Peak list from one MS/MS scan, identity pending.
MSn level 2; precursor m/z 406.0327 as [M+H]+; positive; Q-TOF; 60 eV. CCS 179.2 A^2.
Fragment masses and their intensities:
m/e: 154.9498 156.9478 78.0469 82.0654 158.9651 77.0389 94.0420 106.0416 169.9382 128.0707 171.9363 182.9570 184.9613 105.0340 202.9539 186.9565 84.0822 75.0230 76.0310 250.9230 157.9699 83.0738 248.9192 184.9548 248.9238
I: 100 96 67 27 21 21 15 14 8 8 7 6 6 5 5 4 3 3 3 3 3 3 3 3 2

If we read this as [M+H]+, the neutral should be 406.0327 - 1.0073 = 405.0254 Da.
Elemental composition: C15H20BrNO5S, +2.1 ppm, RDBE 6.
Given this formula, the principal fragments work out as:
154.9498 C6H4Br+, loss of C9H17NO5S
94.0420 C6H6O+, loss of C9H15BrNO4S
82.0654 C5H8N+, loss of C10H13BrO5S
78.0469 C6H6+, loss of C9H15BrNO5S
77.0389 C6H5+, loss of C9H16BrNO5S; phenyl
Portions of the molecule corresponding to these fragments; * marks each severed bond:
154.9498 *c1ccc(Br)cc1*
82.0654 *C1CCN(*)CC1
In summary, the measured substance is CCOC(=O)C1CCN(S(=O)(=O)c2cc(Br)ccc2OC)CC1, of composition C15H20BrNO5S.
